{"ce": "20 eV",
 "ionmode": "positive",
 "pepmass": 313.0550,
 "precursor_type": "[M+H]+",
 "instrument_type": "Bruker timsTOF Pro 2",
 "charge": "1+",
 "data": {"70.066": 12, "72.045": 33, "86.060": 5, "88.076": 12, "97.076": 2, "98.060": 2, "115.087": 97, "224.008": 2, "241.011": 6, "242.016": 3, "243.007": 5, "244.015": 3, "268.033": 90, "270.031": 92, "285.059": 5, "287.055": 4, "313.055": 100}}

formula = C13H17BrN2O2
fragments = 285.059 C12H18BrN2O+, 268.033 C12H15BrNO+, 241.011 C10H12BrNO+, 115.087 C5H11N2O+, 88.076 C4H10NO+, 86.060 C4H8NO+, 72.045 C3H6NO+, 70.066 C4H8N+
neutral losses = CO (carbon monoxide) to 285.059, CH3NO (formamide (or NH3 + CO)) to 268.033
groups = amide, tertiary amine, benzene ring, morpholine, aryl bromide
smiles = CC(C(N)=O)N1CCOC(c2ccccc2Br)C1
